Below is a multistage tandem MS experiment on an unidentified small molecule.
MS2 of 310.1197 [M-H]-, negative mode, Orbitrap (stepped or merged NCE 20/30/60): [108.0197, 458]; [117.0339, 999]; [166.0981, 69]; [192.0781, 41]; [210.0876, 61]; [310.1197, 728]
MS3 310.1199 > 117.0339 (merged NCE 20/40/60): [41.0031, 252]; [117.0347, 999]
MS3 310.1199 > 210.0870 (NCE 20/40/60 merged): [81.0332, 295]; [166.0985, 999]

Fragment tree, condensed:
C17H16N3O3- -(C9H11N3O2)-> C8H5O-
Formula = C17H17N3O3
Smiles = O=C(Nc1cnn(C2CCOCC2)c1)c1cc2ccccc2o1
